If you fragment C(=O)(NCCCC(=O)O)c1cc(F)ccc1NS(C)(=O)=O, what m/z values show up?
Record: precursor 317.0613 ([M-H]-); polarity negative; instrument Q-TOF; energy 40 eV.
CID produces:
strong (>30%): 110.041 [C6H5FN-] 135.036 [C7H4FN2-] 153.047 [C7H6FN2O-] 203.063 [C11H8FN2O-]
medium (5-30%): 109.033 172.995 179.062 [C9H8FN2O-] 188.018 [C7H7FNO2S-] 195.094 [C10H12FN2O-] 239.084 [C11H12FN2O3-]
weak (<5%): 177.047 [C9H6FN2O-] 201.047 [C11H6FN2O-] 213.999 [C8H5FNO3S-] 231.025 [C8H8FN2O3S-]
